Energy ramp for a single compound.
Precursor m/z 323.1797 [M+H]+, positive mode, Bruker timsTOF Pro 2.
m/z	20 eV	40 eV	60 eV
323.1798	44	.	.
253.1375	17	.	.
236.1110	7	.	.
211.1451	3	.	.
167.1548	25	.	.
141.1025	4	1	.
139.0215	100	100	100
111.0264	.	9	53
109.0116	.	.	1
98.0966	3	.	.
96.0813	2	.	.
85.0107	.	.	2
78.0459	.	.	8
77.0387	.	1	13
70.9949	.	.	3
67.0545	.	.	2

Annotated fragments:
253.1375 C13H21N2OS+, 167.1548 C10H19N2+, 139.0215 C7H7OS+, 111.0264 C6H7S+, 77.0387 C6H5+
From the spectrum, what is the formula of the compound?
C17H26N2O2S
In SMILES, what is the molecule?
CCCC(=O)NCC1CCCN(C(=O)c2cc(C)sc2C)C1
